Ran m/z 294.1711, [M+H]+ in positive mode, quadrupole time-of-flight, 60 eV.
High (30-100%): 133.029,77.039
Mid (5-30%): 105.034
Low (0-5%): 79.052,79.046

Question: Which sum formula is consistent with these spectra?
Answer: C16H23NO4
Question: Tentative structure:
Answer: CCC(CC)(CO)CNC(=O)c1ccc2c(c1)COCO2
